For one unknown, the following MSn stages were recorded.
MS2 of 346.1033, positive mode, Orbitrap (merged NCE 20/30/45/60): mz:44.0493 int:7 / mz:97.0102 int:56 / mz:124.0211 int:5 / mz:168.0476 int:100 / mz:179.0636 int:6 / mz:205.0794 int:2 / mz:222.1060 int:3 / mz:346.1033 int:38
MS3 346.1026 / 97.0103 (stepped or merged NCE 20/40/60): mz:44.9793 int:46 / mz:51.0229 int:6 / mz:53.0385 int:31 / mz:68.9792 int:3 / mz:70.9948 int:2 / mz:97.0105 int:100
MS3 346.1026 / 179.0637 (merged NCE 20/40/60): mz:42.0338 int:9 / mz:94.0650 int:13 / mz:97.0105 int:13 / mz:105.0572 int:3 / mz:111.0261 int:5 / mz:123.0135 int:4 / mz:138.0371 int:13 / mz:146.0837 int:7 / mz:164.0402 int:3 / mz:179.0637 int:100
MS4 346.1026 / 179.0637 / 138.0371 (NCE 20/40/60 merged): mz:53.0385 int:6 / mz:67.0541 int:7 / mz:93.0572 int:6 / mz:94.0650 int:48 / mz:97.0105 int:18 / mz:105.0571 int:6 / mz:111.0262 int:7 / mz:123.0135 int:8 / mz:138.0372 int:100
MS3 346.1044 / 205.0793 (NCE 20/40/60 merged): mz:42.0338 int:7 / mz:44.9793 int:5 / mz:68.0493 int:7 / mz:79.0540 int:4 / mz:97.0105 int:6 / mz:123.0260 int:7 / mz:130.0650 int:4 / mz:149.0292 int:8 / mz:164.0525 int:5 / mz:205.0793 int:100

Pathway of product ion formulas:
C17H20N3OS2+, minus C12H15N3OS gives C5H5S+
C17H20N3OS2+, minus C8H9NOS gives C9H11N2S+, minus C2H3N gives C7H8NS+
C17H20N3OS2+, minus C6H7NOS gives C11H13N2S+
{"adduct": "[M+H]+", "formula": "C17H19N3OS2", "smiles": "Cc1nn(CCNC(=O)Cc2ccsc2)c(C)c1-c1cccs1"}
